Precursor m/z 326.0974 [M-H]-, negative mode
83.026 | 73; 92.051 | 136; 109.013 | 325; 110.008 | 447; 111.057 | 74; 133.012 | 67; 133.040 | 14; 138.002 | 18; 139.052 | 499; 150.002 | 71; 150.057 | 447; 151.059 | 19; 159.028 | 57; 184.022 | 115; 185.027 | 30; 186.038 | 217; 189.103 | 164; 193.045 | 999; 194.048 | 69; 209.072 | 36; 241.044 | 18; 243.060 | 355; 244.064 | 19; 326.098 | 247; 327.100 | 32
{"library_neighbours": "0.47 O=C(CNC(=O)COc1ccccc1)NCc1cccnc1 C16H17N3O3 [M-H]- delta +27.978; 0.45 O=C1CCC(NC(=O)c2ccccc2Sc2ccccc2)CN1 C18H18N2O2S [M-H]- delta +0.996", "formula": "C17H17N3O2S", "fragments": "243.060 C13H11N2OS-, 186.038 C11H8NS-, 184.022 C11H6NS-, 139.052 C6H7N2O2-, 111.057 C5H7N2O-, 110.008 C5H4NS-, 109.013 C6H5S-, 83.026 C3H3N2O-", "smiles": "C=CCNC(=O)CNC(=O)c1cccnc1Sc1ccccc1", "instrument": "Bruker timsTOF Pro 2", "collision_energy": "stepped 20/40/60 eV", "ccs": "181.2"}
